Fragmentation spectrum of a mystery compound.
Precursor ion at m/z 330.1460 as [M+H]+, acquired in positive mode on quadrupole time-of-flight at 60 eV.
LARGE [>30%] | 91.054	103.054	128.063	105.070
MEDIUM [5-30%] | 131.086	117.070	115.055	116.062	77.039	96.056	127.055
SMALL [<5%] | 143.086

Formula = C17H19N3O4
Smiles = C1COCCC1(C(=O)Nc1ccn(CC(=O)O)n1)c1ccccc1
